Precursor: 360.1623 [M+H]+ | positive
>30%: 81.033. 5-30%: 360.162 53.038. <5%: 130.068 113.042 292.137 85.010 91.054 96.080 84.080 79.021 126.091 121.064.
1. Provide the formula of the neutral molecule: C20H25NO3S
2. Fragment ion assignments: 130.068 C6H12NS+, 113.042 C6H9S+, 81.033 C5H5O+, 53.038 C4H5+
3. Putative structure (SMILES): Cc1ccccc1OCC(=O)N1CCC(CSCc2ccco2)CC1
4. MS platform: Orbitrap ID-X
5. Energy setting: NCE 20/30/60 merged
